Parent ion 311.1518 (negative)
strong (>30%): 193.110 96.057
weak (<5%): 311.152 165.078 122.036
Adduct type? [M-H]-. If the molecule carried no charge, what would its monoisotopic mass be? 312.1586. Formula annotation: C17H20N4O2. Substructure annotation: amide, benzene ring, pyrrolidine, pyrazole. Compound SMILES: Cc1cc(NC(=O)C2CCCN2C(=O)Cc2ccccc2)[nH]n1. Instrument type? Bruker timsTOF Pro 2. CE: 20/40/60 eV combined. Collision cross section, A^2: 179.2.
